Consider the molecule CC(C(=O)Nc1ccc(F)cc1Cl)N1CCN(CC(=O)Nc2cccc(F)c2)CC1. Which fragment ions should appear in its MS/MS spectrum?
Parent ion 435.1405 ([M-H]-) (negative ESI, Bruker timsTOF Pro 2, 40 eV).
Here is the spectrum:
m/z: 96.045, 110.041, 122.064, 123.056, 136.020, 144.003, 164.052, 193.078, 193.081, 234.105, 236.120, 262.137, 268.066, 290.131, 296.096, 298.118, 399.165, 435.139
Int.: 2, 85, 2, 3, 18, 54, 2, 7, 3, 31, 26, 100, 100, 10, 4, 2, 3, 24
Ion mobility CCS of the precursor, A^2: 200.0
